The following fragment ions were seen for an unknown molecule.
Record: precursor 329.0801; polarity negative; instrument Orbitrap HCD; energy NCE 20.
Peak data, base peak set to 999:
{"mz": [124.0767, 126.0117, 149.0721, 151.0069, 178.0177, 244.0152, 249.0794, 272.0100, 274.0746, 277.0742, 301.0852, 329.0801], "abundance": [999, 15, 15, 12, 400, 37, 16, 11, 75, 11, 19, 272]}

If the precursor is [M-H]-, then M = 329.0801 + 1.0073 = 330.0874 Da.
Within 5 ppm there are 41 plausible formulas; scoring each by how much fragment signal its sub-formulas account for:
C14H11FN6O3 -0.9 ppm, 98%
C9H12ClFN10O +1.7 ppm, 100%
C16H15ClN4O2 -3.0 ppm, 98%
C9H11F5N6O2 +3.1 ppm, 99%
C13H18N2O6S -3.6 ppm, 100%
Candidates C16H15ClN4O2 and C13H18N2O6S share identical fragment coverage; final call C16H15ClN4O2 (-3.0 ppm, RDBE 11).
Diagnostic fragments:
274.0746 C14H13ClN3O-, loss of C2HNO
178.0177 C8H5ClN3-, loss of C8H9NO2
124.0767 C7H10NO-, loss of C9H4ClN3O
We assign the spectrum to ESI-09, formula C16H15ClN4O2, SMILES CC(C)(C)c1cc(C(=O)C(C#N)=NNc2cccc(Cl)c2)no1.
